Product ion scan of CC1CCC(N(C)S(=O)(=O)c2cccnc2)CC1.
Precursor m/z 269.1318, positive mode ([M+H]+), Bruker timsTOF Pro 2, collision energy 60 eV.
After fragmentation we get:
M/Z, height
79.042, 1000
96.045, 118
78.034, 86
68.050, 60
95.086, 49
67.042, 37
126.129, 37
95.037, 34
